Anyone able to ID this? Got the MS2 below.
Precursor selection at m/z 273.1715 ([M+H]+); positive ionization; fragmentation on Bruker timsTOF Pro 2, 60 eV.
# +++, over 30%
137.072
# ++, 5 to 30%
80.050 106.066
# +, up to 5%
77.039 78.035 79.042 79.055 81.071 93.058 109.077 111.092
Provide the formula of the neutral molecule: C15H20N4O. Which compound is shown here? N,1,3,5-tetramethyl-N-[1-(pyridin-3-yl)ethyl]-1H-pyrazole-4-carboxamide. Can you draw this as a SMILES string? Cc1nn(C)c(C)c1C(=O)N(C)C(C)c1cccnc1.
